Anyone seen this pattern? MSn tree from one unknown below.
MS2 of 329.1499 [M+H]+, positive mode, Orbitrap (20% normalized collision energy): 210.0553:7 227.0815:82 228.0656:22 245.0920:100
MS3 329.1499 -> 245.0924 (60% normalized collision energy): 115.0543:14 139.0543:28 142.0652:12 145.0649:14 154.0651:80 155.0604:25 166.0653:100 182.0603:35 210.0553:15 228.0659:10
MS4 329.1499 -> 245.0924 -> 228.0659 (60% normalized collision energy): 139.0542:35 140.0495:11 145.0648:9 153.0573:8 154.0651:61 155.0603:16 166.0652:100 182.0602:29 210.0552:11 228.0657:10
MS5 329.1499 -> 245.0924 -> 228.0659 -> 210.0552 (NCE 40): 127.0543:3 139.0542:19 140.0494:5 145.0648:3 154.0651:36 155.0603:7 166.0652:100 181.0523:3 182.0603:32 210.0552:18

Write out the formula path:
C18H21N2O4+ -(C5H8O)-> C13H13N2O3+ -(H3N)-> C13H10NO3+ -(H2O)-> C13H8NO2+
Best-fit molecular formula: C18H20N2O4. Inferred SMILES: CC(C)CC(=O)n1cc(C(N)=O)c(=O)cc1C(O)c1ccccc1.
